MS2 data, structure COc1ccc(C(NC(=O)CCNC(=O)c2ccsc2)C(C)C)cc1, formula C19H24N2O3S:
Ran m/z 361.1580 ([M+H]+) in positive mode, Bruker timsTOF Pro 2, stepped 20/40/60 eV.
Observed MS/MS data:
163.1133 -- 100
121.0664 -- 70
91.0540 -- 7
199.0564 -- 5
77.0395 -- 5
135.0801 -- 4
Ion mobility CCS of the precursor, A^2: 261.6
